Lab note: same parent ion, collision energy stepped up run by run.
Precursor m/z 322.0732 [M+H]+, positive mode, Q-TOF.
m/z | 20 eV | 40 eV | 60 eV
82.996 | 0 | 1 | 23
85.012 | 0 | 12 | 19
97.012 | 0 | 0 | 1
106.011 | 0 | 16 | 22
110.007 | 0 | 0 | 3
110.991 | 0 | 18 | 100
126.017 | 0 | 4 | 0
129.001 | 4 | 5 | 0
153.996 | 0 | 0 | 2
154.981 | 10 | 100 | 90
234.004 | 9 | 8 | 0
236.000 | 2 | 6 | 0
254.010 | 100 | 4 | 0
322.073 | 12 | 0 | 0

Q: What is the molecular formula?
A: C13H14F3NO3S
Q: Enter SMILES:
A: O=C(O)c1ccc(C(=O)N(CC2CCC2)CC(F)(F)F)s1
Q: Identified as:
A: 5-[(cyclobutylmethyl)(2,2,2-trifluoroethyl)carbamoyl]thiophene-2-carboxylic acid
